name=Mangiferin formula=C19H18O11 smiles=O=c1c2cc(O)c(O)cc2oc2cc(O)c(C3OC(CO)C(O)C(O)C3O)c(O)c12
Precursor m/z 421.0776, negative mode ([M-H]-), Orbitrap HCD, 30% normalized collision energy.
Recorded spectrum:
259.023, 11%; 271.023, 4%; 301.034, 100%; 313.034, 2%; 331.044, 77%; 343.044, 2%; 403.065, 7%; 421.075, 9%
